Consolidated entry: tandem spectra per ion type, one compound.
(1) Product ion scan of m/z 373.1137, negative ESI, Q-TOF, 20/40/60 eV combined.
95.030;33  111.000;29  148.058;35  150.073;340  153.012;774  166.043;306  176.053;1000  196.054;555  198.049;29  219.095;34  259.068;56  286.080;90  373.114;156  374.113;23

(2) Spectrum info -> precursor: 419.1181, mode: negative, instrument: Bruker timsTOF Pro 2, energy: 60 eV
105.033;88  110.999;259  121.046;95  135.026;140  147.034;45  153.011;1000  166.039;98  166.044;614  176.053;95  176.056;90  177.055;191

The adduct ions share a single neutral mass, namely 374.1210 from 373.1137 as [M-H]-; 374.1199 from 419.1181 as [M+HCOO]-.
formula	C20H20ClFN2O2
fragments	from the [M-H]- precursor, 196.054 C10H11ClNO-; 176.053 C10H7FNO-; 166.043 C9H9ClN-; 150.073 C9H9FN-; 148.058 C9H7FN-
name	2-(4-chlorophenyl)-N-[2-(3-fluorophenyl)cyclopropyl]morpholine-4-carboxamide
smiles	O=C(NC1CC1c1cccc(F)c1)N1CCOC(c2ccc(Cl)cc2)C1
